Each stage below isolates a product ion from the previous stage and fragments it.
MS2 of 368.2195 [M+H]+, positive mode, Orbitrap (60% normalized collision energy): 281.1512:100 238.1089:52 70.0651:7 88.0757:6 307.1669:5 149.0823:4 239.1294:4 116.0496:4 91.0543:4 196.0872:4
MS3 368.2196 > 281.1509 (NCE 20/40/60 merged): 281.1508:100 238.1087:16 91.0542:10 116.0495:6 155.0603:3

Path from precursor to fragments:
C19H26N7O+ -(C4H9NO)-> C15H17N6+
Assigned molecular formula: C19H25N7O
Top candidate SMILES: Cc1ccccc1Nc1nc(N2CCN(CCO)CC2)nc2c1cnn2C
